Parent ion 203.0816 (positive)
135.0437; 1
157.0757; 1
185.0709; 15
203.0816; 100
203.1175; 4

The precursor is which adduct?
[M+H]+
Candidate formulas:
C11H10N2O2 (+0.5 ppm), C8H14ClF3 (+3.5 ppm), C6H13F3N2S (-4.1 ppm), C6H11ClN6 (+4.7 ppm)
What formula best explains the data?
C11H10N2O2
Parent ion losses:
H2O (water) to 185.0709
Structure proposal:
Cc1c(-c2ccccc2)n[nH]c1C(=O)O
MS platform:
Orbitrap ID-X
CE:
20% (normalized)
